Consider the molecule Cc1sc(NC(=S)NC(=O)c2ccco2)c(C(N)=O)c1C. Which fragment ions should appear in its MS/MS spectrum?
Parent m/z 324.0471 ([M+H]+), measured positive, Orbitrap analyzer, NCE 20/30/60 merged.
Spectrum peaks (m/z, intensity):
BIG PEAKS [>30%]: m/z 95.0124
MID-SIZE PEAKS [5-30%]: m/z 307.0206; 195.9883
SMALL PEAKS [<5%]: m/z 167.9935
